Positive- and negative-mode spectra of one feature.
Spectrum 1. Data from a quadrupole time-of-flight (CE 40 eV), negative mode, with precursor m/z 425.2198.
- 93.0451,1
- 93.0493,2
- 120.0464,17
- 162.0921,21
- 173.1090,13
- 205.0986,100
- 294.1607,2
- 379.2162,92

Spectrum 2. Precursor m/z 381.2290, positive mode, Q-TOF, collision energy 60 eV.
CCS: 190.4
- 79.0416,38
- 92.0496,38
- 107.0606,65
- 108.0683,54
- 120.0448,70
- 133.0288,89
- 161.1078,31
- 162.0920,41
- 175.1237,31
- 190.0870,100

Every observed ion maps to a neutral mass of 380.2216 from 425.2198 as [M+HCOO]-; 380.2217 from 381.2290 as [M+H]+.
Question: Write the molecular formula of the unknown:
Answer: C22H28N4O2
Question: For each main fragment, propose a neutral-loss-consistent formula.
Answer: from the [M+HCOO]- precursor, 379.2162 C22H27N4O2-, 205.0986 C11H13N2O2-, 173.1090 C11H13N2-, 162.0921 C10H12NO-, 120.0464 C7H6NO-
Question: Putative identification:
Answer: N1-propyl-N3-{[1-(pyridin-4-yl)piperidin-4-yl]methyl}benzene-1,3-dicarboxamide
Question: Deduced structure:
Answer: CCCNC(=O)c1cccc(C(=O)NCC2CCN(c3ccncc3)CC2)c1
